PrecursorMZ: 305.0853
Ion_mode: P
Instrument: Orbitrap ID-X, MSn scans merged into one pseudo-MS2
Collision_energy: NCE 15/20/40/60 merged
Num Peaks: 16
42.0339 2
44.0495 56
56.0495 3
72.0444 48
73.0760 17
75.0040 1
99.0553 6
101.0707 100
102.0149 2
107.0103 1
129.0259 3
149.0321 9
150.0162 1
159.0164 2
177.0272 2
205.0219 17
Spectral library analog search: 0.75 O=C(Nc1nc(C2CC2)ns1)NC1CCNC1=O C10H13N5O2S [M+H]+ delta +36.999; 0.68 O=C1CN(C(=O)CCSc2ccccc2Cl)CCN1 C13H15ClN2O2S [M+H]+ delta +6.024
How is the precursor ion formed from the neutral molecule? [M+H]+
Which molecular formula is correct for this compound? C11H11F3N4O3
Output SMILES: O=C1CN(C(=O)Nc2cc(C(F)(F)F)c[nH]c2=O)CCN1
